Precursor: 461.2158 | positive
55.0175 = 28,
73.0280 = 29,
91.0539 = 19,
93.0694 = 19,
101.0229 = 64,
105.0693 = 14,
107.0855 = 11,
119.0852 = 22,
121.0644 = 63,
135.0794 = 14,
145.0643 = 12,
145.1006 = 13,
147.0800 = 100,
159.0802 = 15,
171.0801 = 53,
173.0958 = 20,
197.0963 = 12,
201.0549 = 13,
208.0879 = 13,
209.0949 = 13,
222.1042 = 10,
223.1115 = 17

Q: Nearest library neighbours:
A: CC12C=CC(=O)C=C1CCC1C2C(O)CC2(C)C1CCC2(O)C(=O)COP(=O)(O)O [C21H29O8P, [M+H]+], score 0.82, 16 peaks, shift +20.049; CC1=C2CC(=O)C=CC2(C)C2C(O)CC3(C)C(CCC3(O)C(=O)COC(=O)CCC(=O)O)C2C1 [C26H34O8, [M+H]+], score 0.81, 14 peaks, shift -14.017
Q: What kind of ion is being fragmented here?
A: [M+H]+
Q: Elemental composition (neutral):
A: C25H32O8
Q: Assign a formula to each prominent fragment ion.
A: 173.0958 C12H13O+; 171.0801 C12H11O+; 147.0800 C10H11O+; 121.0644 C8H9O+; 119.0852 C9H11+; 101.0229 C4H5O3+; 73.0280 C3H5O2+; 55.0175 C3H3O+
Q: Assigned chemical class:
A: Lipids and lipid-like molecules > Steroids and steroid derivatives > Pregnane steroids
Q: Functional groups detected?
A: carboxylic acid; ester; ketone; alcohol; steroid-type tetracycle
Q: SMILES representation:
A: CC12C=CC(=O)C=C1CCC1C2C(O)CC2(C)C1CCC2(O)C(=O)COC(=O)CCC(=O)O
Q: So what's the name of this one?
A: Prednisolone hemisuccinate
Q: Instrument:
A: Orbitrap ID-X
Q: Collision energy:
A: 60% (normalized)
